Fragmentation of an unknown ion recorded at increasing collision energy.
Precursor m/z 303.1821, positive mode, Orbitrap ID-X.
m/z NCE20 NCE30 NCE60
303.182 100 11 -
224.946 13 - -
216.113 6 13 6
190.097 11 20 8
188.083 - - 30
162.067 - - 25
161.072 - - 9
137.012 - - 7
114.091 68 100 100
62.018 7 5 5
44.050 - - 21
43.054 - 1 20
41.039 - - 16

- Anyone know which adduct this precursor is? [M+H]+
- Identify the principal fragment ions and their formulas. 216.113 C12H14N3O+; 190.097 C10H12N3O+; 188.083 C10H10N3O+; 162.067 C8H8N3O+; 44.050 C2H6N+; 43.054 C3H7+; 41.039 C3H5+
- Deduce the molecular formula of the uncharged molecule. C16H22N4O2
- Molecular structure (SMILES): CCn1c(=O)c(NCCNC(=O)C(C)C)nc2ccccc21
